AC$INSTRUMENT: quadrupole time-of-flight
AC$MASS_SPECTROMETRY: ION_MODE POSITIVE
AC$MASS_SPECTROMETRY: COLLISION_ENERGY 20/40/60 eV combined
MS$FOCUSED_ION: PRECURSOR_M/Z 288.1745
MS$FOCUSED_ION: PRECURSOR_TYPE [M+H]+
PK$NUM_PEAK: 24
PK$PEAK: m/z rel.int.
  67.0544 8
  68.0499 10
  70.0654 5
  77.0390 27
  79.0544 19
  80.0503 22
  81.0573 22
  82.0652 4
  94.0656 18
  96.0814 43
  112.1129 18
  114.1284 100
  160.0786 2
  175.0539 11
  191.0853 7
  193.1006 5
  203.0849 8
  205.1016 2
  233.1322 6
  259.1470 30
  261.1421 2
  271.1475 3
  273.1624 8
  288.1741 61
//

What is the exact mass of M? 287.1667. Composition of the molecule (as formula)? C13H25N3O2S. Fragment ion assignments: 259.1470 C12H23N2O2S+, 114.1284 C7H16N+, 96.0814 C6H10N+, 80.0503 C5H6N+, 77.0390 C6H5+. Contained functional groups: primary amine; sulfonamide; piperidine. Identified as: N-{1-aminospiro[2.3]hexan-5-yl}-4-ethylpiperidine-1-sulfonamide. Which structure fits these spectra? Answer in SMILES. CCC1CCN(S(=O)(=O)NC2CC3(C2)CC3N)CC1.
